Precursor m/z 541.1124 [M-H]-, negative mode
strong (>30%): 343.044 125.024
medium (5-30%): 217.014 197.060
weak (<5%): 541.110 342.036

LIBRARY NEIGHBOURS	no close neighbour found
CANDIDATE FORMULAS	C23H27O13P (+1.4 ppm), C18H23ClN10O6S (-2.7 ppm), C30H22O10 (-3.0 ppm); 355 CHNOPSFCl formulas within 5 ppm
FORMULA	C30H22O10
FRAGMENTS	343.044 C17H11O8-; 197.060 C13H9O2-; 125.024 C6H5O3-
CLASS	Linear 1,3-diarylpropanoids / Chalcones and dihydrochalcones
NAME	Chamaechromone
SMILES	O=C(c1c(O)cc(O)cc1O)C(c1coc2cc(O)cc(O)c2c1=O)C(c1ccc(O)cc1)c1ccc(O)cc1
REPORTED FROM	Stellera chamaejasme
INSTRUMENT	Orbitrap ID-X
COLLISION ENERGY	NCE 20
